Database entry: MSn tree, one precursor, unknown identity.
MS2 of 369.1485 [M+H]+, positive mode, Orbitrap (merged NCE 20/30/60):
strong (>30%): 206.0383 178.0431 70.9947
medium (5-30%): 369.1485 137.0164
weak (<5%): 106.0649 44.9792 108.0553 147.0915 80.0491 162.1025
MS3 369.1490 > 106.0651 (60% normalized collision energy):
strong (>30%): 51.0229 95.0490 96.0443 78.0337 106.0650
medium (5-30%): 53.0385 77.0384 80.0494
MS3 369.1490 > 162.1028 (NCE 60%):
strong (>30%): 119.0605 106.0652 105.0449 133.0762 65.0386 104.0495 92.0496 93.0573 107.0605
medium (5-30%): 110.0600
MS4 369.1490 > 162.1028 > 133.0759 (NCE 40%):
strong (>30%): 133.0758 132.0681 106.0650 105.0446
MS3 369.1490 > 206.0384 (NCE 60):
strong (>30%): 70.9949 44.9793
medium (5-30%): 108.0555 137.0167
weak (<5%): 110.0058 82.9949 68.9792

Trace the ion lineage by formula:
C18H21N6OS+ -(C11H13N5OS)-> C7H8N+
C18H21N6OS+ -(C9H9N3OS)-> C9H12N3+ -(CH3N)-> C8H9N2+
C18H21N6OS+ -(C9H13N3)-> C9H8N3OS+
1. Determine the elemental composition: C18H20N6OS
2. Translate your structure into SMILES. Cc1nc(-c2cnn(C)c2)sc1C(=O)N1CCNCC1c1cccnc1
